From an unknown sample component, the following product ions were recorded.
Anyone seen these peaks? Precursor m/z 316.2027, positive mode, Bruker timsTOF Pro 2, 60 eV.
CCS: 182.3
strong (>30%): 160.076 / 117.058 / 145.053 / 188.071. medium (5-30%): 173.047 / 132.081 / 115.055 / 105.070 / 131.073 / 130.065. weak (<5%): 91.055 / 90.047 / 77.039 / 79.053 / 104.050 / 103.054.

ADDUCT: [M+H]+
FORMULA: C18H25N3O2
NAME: 5-[4-(dimethylamino)piperidine-1-carbonyl]-3,3-dimethyl-2,3-dihydro-1H-indol-2-one
SMILES: CN(C)C1CCN(C(=O)c2ccc3c(c2)C(C)(C)C(=O)N3)CC1
